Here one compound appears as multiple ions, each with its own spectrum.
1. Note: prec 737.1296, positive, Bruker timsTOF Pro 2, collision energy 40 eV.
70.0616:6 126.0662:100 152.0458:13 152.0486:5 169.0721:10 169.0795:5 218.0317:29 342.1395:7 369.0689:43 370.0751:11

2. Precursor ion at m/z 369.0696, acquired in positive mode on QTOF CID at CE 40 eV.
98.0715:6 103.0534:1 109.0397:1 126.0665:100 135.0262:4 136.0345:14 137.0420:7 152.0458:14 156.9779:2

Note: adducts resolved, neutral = 368.0612 from 737.1296 as [2M+H]+; 368.0623 from 369.0696 as [M+H]+.
{"formula": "C14H16N4O4S2", "fragments": "from the [M+H]+ precursor, 152.0458 C6H6N3O2+, 137.0420 C8H9S+, 135.0262 C8H7S+, 126.0665 C5H8N3O+, 98.0715 C4H8N3+", "smiles": "CC1CC(NC(=O)Nc2nccn(C)c2=O)c2ccsc2S1(=O)=O"}
